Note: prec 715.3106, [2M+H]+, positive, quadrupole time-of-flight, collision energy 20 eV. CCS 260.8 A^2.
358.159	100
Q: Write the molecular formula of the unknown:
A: C14H18F3N7O
Q: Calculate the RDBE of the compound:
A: 8
